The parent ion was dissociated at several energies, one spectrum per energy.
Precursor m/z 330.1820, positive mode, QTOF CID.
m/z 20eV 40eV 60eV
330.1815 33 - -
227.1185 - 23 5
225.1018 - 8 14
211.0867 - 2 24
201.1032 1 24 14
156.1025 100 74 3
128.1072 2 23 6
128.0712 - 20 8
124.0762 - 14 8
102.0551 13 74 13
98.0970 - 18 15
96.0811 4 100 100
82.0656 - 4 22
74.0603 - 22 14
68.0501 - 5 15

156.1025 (C8H14NO2+) rules the low-energy spectrum, and 96.0811 (C6H10N+) rules the high-energy one.
Adduct: [M+H]+
Fragments: 227.1185 C14H15N2O+; 225.1018 C14H13N2O+; 211.0867 C13H11N2O+; 201.1032 C12H13N2O+; 156.1025 C8H14NO2+; 128.1072 C7H14NO+; 128.0712 C6H10NO2+; 124.0762 C7H10NO+
Formula: C18H23N3O3
Smiles: COC(=O)CN1CCC(Nc2cc(-c3ncco3)ccc2C)CC1
